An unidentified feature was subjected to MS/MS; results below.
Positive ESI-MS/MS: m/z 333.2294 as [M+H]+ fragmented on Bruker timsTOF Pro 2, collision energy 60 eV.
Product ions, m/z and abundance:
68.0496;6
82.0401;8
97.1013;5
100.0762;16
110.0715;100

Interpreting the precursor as [M+H]+ gives M = 333.2294 - 1.0073, i.e. 332.2221 Da.
Taking C18H28N4O2 from the 14 candidates at 10 ppm (+2.7 ppm error, RDBE 7).
Fragment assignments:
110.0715 C5H8N3+, loss of C13H21NO2
100.0762 C5H10NO+, loss of C13H19N3O
97.1013 C7H13+, loss of C11H16N4O2
82.0401 C3H4N3+, loss of C15H25NO2
68.0496 C4H6N+, loss of C14H23N3O2
Fragment-to-structure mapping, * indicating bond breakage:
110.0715 *c1nnc2n1CCC2
100.0762 *C1CC(OC)CN1*
97.1013 *C1CCCCCC1
It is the C18H28N4O2 compound drawn as COC1CC(c2nnc3n2CCC3)N(C(=O)C2CCCCCC2)C1.
